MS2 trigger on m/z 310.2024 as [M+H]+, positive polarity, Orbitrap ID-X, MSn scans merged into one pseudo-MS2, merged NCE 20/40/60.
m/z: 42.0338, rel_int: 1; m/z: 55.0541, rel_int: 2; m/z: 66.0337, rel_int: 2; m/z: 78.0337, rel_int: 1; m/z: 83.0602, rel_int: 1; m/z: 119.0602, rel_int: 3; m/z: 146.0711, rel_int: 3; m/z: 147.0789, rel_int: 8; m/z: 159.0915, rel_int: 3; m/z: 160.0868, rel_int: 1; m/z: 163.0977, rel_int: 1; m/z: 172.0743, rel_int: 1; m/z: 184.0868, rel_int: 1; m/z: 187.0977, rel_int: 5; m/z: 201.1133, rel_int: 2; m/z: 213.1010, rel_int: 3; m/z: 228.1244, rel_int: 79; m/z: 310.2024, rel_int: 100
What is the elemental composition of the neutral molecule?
C18H23N5
Assign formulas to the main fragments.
228.1244 C12H14N5+
Which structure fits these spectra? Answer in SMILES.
Cc1cc(C)c2c(n1)nn1c(NC3CCCCC3)cc(C)nc21
